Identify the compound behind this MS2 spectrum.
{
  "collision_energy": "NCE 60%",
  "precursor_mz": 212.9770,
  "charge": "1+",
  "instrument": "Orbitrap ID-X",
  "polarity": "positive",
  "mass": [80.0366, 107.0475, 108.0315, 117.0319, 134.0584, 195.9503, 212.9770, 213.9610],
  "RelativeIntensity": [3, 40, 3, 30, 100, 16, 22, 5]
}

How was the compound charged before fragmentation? [M+H]+. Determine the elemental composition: C6H5BrN4. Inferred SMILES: c1(Br)cnc2nc[nH]c(N)c1-2.
